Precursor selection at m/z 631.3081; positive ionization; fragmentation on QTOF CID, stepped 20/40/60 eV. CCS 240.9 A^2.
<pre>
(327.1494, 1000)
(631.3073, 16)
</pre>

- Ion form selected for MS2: [2M+Na]+
- Which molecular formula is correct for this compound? C17H21FN2O2
- State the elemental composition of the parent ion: C34H42F2N4NaO4+
